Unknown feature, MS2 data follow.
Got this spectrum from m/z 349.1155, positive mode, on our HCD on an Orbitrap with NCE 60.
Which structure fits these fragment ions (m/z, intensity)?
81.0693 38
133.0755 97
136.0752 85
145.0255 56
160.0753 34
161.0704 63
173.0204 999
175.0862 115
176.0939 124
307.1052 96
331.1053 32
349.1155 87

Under [M+H]+, neutral M equals 349.1155 - 1.0073 = 348.1082 Da.
Taking C18H15F3N2O2 from the 50 candidates at 5 ppm (-1.0 ppm error, RDBE 11).
Explained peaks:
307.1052 C16H14F3N2O+, loss of C2H2O
176.0939 C10H12N2O+, loss of C8H4F3O
175.0862 C10H11N2O+, loss of C8H5F3O
173.0204 C8H4F3O+, loss of C10H12N2O
161.0704 C9H9N2O+, loss of C9H7F3O
145.0255 C7H4F3+, loss of C11H12N2O2
133.0755 C8H9N2+, loss of C10H7F3O2
Cleavage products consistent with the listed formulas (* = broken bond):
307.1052 *Cc1cc(NC(=O)c2ccc(C(F)(F)F)cc2)ccc1N(*)C
176.0939 *Nc1ccc2c(c1)CCC(=O)N2C
175.0862 *Nc1ccc2c(c1)CCC(=O)N2C
173.0204 *C(=O)c1ccc(C(F)(F)F)cc1
Assigned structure N(C(=O)c1ccc(C(F)(F)F)cc1)c1ccc2c(c1)CCC(=O)N2C; molecular formula C18H15F3N2O2.
